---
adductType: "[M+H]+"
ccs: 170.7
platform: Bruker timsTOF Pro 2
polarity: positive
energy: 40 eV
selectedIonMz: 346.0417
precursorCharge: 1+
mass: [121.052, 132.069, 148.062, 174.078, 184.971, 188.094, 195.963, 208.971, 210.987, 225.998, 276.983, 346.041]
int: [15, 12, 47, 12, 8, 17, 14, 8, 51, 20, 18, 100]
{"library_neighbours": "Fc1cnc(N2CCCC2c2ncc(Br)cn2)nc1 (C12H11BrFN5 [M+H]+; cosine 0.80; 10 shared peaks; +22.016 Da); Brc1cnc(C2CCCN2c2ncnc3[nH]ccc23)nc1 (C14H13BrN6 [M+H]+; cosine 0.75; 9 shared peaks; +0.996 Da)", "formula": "C13H12BrN7", "precursor_ion": "C13H13BrN7+", "fragments": "225.998 C8H9BrN3+, 210.987 C8H8BrN2+, 148.062 C6H6N5+", "smiles": "c1(Br)cnc(C2CCCN2c2ncnc3[nH]ncc23)nc1", "name": "5-bromo-2-(1-{1H-pyrazolo[3,4-d]pyrimidin-4-yl}pyrrolidin-2-yl)pyrimidine"}
